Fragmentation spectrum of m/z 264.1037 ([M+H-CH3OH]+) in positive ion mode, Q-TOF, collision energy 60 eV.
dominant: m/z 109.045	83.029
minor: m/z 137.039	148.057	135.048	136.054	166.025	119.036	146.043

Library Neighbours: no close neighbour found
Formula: C15H18FNO4
Precursor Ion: C14H15FNO3+
Fragments: 148.057 C9H7FN+, 137.039 C8H6FO+, 109.045 C7H6F+
Groups: carboxylic acid, amide, methoxy, benzene ring, pyrrolidine, aryl fluoride
Smiles: COCC1(C(=O)O)CCCN1C(=O)c1cc(F)ccc1C
